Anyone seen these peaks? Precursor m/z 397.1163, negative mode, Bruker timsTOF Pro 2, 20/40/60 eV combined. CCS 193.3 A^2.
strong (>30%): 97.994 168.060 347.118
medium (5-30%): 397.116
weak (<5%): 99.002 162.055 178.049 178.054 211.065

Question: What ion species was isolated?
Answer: [M-H]-
Question: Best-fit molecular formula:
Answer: C17H20F2N4O3S
Question: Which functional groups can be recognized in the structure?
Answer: methoxy, urea, benzene ring, piperazine, thiazole
Question: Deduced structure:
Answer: COc1ccc(CNC(=O)N2CCN(c3nccs3)CC2)c(OC(F)F)c1
